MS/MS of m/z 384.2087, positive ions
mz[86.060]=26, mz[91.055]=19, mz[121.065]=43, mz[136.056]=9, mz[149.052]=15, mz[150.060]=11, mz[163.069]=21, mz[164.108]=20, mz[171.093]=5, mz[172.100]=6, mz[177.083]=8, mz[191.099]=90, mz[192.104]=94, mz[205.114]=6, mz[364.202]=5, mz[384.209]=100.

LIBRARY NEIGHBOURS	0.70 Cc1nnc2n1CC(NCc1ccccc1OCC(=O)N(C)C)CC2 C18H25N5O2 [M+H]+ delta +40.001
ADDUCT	[M+H]+
CANDIDATE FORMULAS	C22H26FN3O2 (+1.4 ppm), C15H34N3O4PS (+1.7 ppm), C22H29N3OS (-4.5 ppm), C18H35Cl2NO3 (+5.3 ppm); 54 CHNOPSFCl formulas within 10 ppm
FORMULA	C22H26FN3O2
FRAGMENTS	192.104 C11H14NO2+, 191.099 C11H12FN2+, 150.060 C8H7FN2+, 149.052 C8H6FN2+, 136.056 C8H7FN+, 121.065 C8H9O+, 91.055 C7H7+, 86.060 C4H8NO+
DIAGNOSTIC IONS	91.055 = benzyl/tropylium
SMILES	CN(C)C(=O)COc1ccccc1CN1CCN(C2CC2)c2ccc(F)cc21
INSTRUMENT	Bruker timsTOF Pro 2
COLLISION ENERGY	20/40/60 eV combined
CCS	190.5
